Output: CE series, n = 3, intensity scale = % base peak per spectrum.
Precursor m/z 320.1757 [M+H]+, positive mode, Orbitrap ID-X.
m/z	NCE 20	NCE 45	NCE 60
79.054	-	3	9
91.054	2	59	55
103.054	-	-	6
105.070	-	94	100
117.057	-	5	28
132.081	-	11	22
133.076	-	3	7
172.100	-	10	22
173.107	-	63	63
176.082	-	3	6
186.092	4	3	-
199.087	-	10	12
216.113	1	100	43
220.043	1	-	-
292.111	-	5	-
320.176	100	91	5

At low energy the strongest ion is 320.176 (C20H22N3O+), but at high energy 105.070 (C8H9+) outgrows it.
{"formula": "C20H21N3O", "smiles": "C(C)(NC(=O)c1ccc(-n2nc(C)cc2C)cc1)c1ccccc1"}
